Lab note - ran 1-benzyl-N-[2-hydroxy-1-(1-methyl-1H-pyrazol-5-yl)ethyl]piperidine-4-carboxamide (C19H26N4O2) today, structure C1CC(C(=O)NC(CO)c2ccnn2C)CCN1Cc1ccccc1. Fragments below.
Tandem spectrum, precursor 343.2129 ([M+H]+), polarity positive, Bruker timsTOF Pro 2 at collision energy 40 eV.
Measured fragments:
peak_mz: [82.0654, 91.0547, 95.0609, 96.0687, 125.0717, 174.1285, 202.1235, 219.1499]
height: [0.03, 1.00, 0.05, 0.07, 0.29, 0.11, 0.45, 0.02]
annotation: ["C5H8N+", "C7H7+", "C5H7N2+", "C5H8N2+", "C6H9N2O+", "C12H16N+", "C13H16NO+", "C13H19N2O+"]
Collision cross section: 182.8
